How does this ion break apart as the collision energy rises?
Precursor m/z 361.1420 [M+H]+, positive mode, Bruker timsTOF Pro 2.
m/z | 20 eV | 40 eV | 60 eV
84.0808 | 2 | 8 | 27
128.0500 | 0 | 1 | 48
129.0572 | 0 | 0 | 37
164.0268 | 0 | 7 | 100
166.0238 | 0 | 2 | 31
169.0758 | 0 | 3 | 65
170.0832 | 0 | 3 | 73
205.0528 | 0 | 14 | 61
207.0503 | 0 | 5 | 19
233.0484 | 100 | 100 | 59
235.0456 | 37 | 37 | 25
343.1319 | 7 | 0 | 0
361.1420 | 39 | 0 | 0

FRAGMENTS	233.0484 C12H10ClN2O+; 205.0528 C11H10ClN2+; 170.0832 C11H10N2+; 169.0758 C11H9N2+; 129.0572 C9H7N+; 128.0500 C9H6N+; 84.0808 C5H10N+
FORMULA	C18H21ClN4O2
SMILES	Cc1nn(-c2ccc(C(=O)NC3CCCCNC3=O)cc2)c(C)c1Cl
